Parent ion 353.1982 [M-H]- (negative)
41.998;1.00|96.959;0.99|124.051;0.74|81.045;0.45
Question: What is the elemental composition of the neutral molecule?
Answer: C20H26N4O2
Question: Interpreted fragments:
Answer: 41.998 CNO-
Question: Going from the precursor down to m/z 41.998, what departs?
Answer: C19H25N3O
Question: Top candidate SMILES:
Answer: Cc1cc(C(=O)N2CCC(O)(c3ccccc3)C(N3CCCC3)C2)n[nH]1
Question: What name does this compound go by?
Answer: 1-(3-METHYL-1H-PYRAZOLE-5-CARBONYL)-4-PHENYL-3-(PYRROLIDIN-1-YL)PIPERIDIN-4-OL
Question: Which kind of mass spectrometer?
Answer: Orbitrap ID-X
Question: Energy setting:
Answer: 60% (normalized)
